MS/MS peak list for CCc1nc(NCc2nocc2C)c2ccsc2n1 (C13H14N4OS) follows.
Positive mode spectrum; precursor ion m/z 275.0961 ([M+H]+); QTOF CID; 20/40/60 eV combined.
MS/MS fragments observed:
Minor: [124.0095, 135.0019 [C6H3N2S+], 219.0704 [C10H11N4S+]]
Intermediate: [110.0065, 137.0174 [C6H5N2S+], 138.0251, 163.0332 [C8H7N2S+], 164.0404 [C8H8N2S+], 180.0597 [C8H10N3S+]]
Dominant: [192.0598 [C9H10N3S+], 275.0971 [C13H15N4OS+]]
